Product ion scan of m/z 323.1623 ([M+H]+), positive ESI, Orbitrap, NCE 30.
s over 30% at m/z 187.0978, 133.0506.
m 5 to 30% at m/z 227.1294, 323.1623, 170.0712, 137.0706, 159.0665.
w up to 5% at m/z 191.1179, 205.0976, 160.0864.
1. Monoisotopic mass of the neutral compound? 322.1542
2. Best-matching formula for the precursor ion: C17H19N6O+
3. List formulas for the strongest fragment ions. 191.1179 C11H15N2O+; 187.0978 C10H11N4+; 170.0712 C10H8N3+; 159.0665 C8H7N4+; 133.0506 C6H5N4+
4. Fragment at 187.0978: C10H11N4+
5. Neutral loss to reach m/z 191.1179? C6H4N4
6. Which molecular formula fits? C17H18N6O
7. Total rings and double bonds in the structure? 12
8. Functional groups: aniline nitrogen; nitrile; pyrrolidine
9. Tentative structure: N#Cc1nccnc1N1CCC(COc2ccc(C3CC3)nn2)C1
